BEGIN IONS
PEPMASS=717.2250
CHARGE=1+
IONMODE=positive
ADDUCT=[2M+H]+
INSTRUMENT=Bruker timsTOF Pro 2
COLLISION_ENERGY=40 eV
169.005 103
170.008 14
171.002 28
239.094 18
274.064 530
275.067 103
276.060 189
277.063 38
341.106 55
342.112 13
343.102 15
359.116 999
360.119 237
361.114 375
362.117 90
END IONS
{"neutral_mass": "358.1084", "formula": "C19H19ClN2O3", "fragments": "359.116 C19H20ClN2O3+, 341.106 C19H18ClN2O2+, 274.064 C15H13ClNO2+, 169.005 C8H6ClO2+", "groups": "amide; lactam; methoxy; benzene ring; aryl chloride", "smiles": "COc1ccc(Cl)cc1C(=O)Nc1cccc(CN2CCCC2=O)c1", "name": "5-chloro-2-methoxy-N-{3-[(2-oxopyrrolidin-1-yl)methyl]phenyl}benzamide"}
